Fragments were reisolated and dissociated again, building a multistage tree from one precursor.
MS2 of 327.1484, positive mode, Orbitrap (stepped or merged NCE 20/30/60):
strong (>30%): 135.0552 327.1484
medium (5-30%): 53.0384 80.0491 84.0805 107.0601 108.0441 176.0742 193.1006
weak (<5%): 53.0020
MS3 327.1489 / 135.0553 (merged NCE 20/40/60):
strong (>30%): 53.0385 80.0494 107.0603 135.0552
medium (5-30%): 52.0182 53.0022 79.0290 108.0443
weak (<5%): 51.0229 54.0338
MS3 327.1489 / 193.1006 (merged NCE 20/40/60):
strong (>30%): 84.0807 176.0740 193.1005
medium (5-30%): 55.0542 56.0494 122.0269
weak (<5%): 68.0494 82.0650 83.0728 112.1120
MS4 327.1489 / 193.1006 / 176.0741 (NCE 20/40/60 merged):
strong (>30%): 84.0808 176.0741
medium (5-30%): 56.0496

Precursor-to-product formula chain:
C14H23N4O3S+, minus C7H16N2O2S gives C7H7N2O+
C14H23N4O3S+, minus C7H6N2O gives C7H17N2O2S+, minus H3N gives C7H14NO2S+
adduct	[M+H]+
formula	C14H22N4O3S
smiles	CCc1ncncc1C(=O)NC1CCN(S(=O)(=O)CC)CC1
